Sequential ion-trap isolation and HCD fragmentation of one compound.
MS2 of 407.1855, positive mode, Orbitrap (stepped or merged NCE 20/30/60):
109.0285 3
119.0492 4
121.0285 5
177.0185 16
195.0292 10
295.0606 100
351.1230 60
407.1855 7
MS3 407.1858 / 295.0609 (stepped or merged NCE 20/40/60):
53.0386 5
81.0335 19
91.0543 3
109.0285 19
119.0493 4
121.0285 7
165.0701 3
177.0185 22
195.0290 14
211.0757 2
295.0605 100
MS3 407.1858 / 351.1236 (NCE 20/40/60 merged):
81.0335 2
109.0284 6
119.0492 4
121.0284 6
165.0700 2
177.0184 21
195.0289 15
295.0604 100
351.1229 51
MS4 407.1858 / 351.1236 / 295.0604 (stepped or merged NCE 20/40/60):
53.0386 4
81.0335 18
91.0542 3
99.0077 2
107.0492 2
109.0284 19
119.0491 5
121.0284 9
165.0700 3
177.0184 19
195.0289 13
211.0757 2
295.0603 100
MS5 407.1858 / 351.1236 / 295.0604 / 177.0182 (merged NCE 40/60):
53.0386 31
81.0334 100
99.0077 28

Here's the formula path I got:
C25H27O5+, minus C8H16 gives C17H11O5+
C25H27O5+, minus C4H8 gives C21H19O5+, minus C4H8 gives C17H11O5+
ADDUCT	[M+H]+
FORMULA	C25H26O5
SMILES	CC(C)=CCc1c(O)c(CC=C(C)C)c2occ(-c3ccc(O)cc3)c(=O)c2c1O
NAME	6,8-diprenylgenistein
